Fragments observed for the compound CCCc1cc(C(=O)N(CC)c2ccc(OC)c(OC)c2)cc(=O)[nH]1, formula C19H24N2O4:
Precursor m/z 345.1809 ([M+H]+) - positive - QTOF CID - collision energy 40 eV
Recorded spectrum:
strong (>30%): 137.084 163.087 166.086
medium (5-30%): 136.076 164.071 301.120 329.150 345.182
